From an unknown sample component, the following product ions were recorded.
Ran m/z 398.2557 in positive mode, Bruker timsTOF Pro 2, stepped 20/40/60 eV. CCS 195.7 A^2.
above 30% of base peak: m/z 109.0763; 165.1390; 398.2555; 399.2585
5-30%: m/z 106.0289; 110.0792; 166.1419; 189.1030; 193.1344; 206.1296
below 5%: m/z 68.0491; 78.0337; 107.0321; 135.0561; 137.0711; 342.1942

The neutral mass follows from [M+H]+ as 398.2557 - 1.0073 = 397.2484 Da.
Considering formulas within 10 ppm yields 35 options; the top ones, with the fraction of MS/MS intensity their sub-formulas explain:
C19H32FN5O3 -1.2 ppm, 80%
C22H31N5O2 +1.6 ppm, 79%
C20H36N3O3P -2.5 ppm, 80%
Equally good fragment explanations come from C22H31N5O2 and C19H32FN5O3. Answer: C22H31N5O2, with +1.6 ppm error and RDBE 10.
Going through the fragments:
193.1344 C11H17N2O+, loss of C11H15N3O
189.1030 C11H13N2O+, loss of C11H19N3O
165.1390 C10H17N2+, loss of C12H15N3O2
109.0763 C6H9N2+, loss of C16H23N3O2
106.0289 C6H4NO+, loss of C16H28N4O
Pieces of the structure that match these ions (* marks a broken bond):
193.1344 *C(=O)Cc1c(C)nn(CC(C)C)c1C
189.1030 *C1CCN(C(=O)c2ccncc2)CC1
165.1390 *Cc1c(C)nn(CC(C)C)c1C
106.0289 *C(=O)c1ccncc1
Correct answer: Cc1nn(CC(C)C)c(C)c1CC(=O)NC1CCN(C(=O)c2ccncc2)CC1 with formula C22H31N5O2
